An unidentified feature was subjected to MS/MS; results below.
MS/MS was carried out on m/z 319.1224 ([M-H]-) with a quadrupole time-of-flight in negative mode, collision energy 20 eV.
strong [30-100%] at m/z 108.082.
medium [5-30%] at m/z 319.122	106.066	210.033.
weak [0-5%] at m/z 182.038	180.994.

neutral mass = 320.1292
precursor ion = C17H20ClN2O2-
fragments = 210.033 C10H9ClNO2-, 108.082 C7H10N-, 106.066 C7H8N-
formula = C17H21ClN2O2
rdbe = 8
groups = amide, nitrile, benzene ring, aryl chloride
smiles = CCOc1ccc(CNC(=O)C2(C#N)CCCCC2)cc1Cl
